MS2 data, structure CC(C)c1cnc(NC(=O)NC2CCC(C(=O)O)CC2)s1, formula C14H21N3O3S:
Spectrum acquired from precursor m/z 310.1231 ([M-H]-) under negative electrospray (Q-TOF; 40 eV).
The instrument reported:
mass/charge	RelativeIntensity	Ion
142.0882	100	C7H12NO2-
141.0491	51	C6H9N2S-
97.9947	37	C3H2N2S-
168.0649	26	C8H10NO3-
